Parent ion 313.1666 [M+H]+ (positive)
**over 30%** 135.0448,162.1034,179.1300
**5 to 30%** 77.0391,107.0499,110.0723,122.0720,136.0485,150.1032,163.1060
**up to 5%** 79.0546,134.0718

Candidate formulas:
C11H26Cl2N6 (-0.9 ppm), C17H20N4O2 (+2.2 ppm), C14H24ClF3N2 (+4.2 ppm), C9H25ClN8S (-5.8 ppm), C11H25ClN4O4 (+9.3 ppm); 31 CHNOPSFCl formulas within 10 ppm
What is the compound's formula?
C17H20N4O2
What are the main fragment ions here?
179.1300 C9H15N4+, 162.1034 C9H12N3+, 150.1032 C8H12N3+, 135.0448 C8H7O2+, 122.0720 C6H8N3+, 110.0723 C5H8N3+, 107.0499 C7H7O+, 77.0391 C6H5+
Can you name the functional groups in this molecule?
amide, phenol, benzene ring
Output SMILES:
Cc1cc(O)ccc1C(=O)NCc1nnc(C2CC2)n1C1CC1
Instrument:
Bruker timsTOF Pro 2
Energy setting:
40 eV
CCS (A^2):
179.7
